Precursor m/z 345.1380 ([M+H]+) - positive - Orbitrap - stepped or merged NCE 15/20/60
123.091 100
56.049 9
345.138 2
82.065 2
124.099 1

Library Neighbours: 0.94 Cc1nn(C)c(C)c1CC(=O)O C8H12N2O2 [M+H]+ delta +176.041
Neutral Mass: 344.1307
Formula: C17H20N4O2S
Fragments: 123.091 C7H11N2+
Smiles: Cc1nn(C)c(C)c1CN(C)S(=O)(=O)c1cccc2cccnc12
